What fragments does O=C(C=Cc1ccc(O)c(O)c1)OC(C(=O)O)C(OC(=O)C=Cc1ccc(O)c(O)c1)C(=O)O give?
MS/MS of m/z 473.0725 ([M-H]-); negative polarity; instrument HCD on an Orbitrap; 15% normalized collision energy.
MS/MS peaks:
112.988 6 C4HO4-
149.009 39 C4H5O6-
179.035 20 C9H7O4-
293.029 26 C13H9O8-
311.040 100 C13H11O9-
473.071 3 C22H17O12-
